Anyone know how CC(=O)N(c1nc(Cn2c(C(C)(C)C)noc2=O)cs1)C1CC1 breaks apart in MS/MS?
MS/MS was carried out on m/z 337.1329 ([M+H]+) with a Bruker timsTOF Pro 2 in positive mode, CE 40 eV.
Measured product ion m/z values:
<peaks>
295.1234 <0.051>
195.0596 <0.084>
153.0487 <1.000>
136.0218 <0.044>
128.0173 <0.146>
126.0380 <0.073>
120.0688 <0.324>
119.0610 <0.071>
113.0298 <0.052>
100.0220 <0.058>
</peaks>
CCS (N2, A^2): 175.4
